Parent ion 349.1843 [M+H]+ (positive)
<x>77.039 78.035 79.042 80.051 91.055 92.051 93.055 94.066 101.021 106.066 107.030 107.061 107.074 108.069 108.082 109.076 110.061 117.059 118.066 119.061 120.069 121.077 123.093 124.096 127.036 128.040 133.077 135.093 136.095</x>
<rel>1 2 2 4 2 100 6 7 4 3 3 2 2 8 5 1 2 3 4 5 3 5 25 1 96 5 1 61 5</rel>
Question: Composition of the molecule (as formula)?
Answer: C18H22F2N4O
Question: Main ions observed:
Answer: 127.036 C7H5F2+
Question: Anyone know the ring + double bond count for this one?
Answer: 9
Question: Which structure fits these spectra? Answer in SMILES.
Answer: CCN(Cc1c(F)cccc1F)C(=O)NCc1cccnc1N(C)C
Question: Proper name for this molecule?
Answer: 3-[(2,6-difluorophenyl)methyl]-1-{[2-(dimethylamino)pyridin-3-yl]methyl}-3-ethylurea
Question: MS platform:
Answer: Bruker timsTOF Pro 2
Question: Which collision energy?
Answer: 60 eV
Question: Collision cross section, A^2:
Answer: 179.9
